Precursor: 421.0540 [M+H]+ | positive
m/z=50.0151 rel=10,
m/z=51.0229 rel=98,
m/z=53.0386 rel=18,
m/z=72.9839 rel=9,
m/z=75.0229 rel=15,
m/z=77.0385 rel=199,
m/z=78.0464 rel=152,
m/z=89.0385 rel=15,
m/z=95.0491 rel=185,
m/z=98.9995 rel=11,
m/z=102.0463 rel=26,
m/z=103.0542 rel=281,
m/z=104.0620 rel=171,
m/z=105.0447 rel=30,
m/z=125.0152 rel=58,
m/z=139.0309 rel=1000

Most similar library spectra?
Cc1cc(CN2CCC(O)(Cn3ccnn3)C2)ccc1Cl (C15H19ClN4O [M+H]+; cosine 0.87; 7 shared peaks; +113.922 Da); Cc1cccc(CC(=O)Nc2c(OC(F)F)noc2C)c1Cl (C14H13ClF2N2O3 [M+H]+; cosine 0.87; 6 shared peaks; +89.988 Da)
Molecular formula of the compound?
C20H18Cl2N2O2S
Product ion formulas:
139.0309 C8H8Cl+; 104.0620 C8H8+; 103.0542 C8H7+; 78.0464 C6H6+; 77.0385 C6H5+
If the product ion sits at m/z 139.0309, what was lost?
C12H11ClN2O2S
Diagnostic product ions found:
125.0152 = chlorobenzyl, 77.0385 = phenyl
Annotated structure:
C(c1ccc(Cl)cc1)N(Cc1ccc([N+](=O)[O-])s1)Cc1ccc(Cl)cc1C
Instrument:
Orbitrap ID-X, MSn scans merged into one pseudo-MS2
Energy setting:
merged NCE 15/20/40/60
